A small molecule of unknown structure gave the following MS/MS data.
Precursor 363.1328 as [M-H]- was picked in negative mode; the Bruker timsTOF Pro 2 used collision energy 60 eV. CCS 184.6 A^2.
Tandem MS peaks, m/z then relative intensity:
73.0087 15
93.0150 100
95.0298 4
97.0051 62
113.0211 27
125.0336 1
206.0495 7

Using [M-H]-, the arithmetic 363.1328 + 1.0073 gives 364.1401 Da for M.
Elemental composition C19H19F3N2O2 (+0.6 ppm, RDBE 10), picked from 92 formulas within 10 ppm.
Main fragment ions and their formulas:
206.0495 C10H7FN2O2-, loss of C9H11F2
113.0211 C6H3F2-, loss of C13H15FN2O2
95.0298 C6H4F-, loss of C13H14F2N2O2
93.0150 C6H2F-, loss of C13H16F2N2O2
73.0087 C6H-, loss of C13H17F3N2O2
Assigned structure CC(C)C(NC(=O)c1c(F)cccc1F)C(=O)NCc1ccc(F)cc1; molecular formula C19H19F3N2O2.
